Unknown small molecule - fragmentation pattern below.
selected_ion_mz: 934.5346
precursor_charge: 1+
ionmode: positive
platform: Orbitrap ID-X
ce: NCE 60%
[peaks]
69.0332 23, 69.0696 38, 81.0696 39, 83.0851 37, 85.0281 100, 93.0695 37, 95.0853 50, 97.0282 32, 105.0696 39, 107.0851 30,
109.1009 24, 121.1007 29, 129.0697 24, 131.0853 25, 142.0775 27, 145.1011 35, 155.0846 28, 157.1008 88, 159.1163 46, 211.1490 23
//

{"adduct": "[M+NH4]+", "neutral_mass": "916.5032", "fragments": "97.0282 C5H5O2+, 85.0281 C4H5O2+, 83.0851 C6H11+, 81.0696 C6H9+, 69.0696 C5H9+, 69.0332 C4H5O+", "formula": "C46H76O18", "groups": "alcohol; glycoside; steroid-type tetracycle", "smiles": "O(CC1OC(OC2CC3=CCC4C5CCC(C(C)C(CC(C)=C(C)C)OC6OC(CO)C(O)C(O)C6O)C5(C)CCC4C3(C)C(O)C2)C(O)C(O)C1O)C1OC(CO)C(O)C(O)C1O", "name": "challenge-130"}
